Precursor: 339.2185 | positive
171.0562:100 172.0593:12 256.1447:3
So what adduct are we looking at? [M+H]+. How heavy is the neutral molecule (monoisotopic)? 338.2107. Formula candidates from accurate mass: C20H26N4O (+1.7 ppm), C12H30N6O3S (+3.6 ppm), C17H32F2O2S (+6.3 ppm), C15H32FN2O3P (-6.6 ppm); 25 CHNOPSFCl formulas within 10 ppm. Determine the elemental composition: C20H26N4O. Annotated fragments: 256.1447 C15H18N3O+, 171.0562 C10H7N2O+. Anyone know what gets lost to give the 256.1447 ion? C5H9N. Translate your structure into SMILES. O=C(c1ccn(-c2ccccc2)n1)N1CCC(N2CCCCC2)CC1. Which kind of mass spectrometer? Bruker timsTOF Pro 2. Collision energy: 40 eV. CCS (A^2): 176.1.
